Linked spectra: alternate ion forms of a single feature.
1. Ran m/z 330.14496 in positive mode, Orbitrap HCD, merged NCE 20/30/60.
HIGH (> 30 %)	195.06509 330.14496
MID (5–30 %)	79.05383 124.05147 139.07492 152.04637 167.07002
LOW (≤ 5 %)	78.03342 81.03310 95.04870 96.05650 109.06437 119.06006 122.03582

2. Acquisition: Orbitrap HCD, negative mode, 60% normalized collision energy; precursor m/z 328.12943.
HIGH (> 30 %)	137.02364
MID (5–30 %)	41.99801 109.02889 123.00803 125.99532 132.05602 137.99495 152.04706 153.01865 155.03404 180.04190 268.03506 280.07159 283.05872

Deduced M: 329.1377 from 330.14496 as [M+H]+; 329.1367 from 328.12943 as [M-H]-.
Q: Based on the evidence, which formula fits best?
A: C17H19N3O4
Q: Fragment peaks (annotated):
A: from the [M+H]+ precursor, 195.06509 C10H11O4+, 167.07002 C9H11O3+, 139.07492 C8H11O2+, 119.06006 C7H7N2+, 109.06437 C7H9O+
Q: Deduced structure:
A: COc1cc(C(=O)NN=C(C)c2cccnc2)cc(OC)c1OC
